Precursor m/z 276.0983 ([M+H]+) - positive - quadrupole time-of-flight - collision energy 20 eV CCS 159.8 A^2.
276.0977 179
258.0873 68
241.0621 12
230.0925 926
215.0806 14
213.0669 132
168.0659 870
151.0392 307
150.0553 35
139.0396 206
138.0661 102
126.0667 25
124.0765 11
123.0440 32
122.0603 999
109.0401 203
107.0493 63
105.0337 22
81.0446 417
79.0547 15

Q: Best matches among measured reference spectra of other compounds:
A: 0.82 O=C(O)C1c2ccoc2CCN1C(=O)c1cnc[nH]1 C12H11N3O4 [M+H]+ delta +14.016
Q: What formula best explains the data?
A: C13H13N3O4
Q: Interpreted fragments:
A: 230.0925 C12H12N3O2+; 213.0669 C12H9N2O2+; 168.0659 C8H10NO3+; 151.0392 C8H7O3+; 139.0396 C7H7O3+; 122.0603 C7H8NO+; 109.0401 C5H5N2O+; 81.0446 C4H5N2+
Q: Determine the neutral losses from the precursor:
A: CH2O2 (formic acid (or H2O + CO)) to 230.0925
Q: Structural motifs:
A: carboxylic acid; amide; furan; pyrazole
Q: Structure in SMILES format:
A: O=C(O)C1c2ccoc2CCN1C(=O)Cc1ccn[nH]1
